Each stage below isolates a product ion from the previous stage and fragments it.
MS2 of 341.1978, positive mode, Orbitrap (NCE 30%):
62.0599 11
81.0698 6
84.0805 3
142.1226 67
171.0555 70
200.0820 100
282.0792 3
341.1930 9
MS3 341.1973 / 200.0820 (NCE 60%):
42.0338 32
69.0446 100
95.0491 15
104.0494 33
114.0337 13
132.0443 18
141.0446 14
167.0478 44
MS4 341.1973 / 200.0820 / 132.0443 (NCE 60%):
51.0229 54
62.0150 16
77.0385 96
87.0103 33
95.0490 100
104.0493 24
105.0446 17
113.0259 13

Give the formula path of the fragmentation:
C19H25N4O2+, minus C8H15NO gives C11H10N3O+
Fragmented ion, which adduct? [M+H]+. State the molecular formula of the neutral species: C19H24N4O2. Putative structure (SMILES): Cn1cc(NC(=O)N2CCOC3(CCCC3)C2)c(-c2ccccc2)n1.
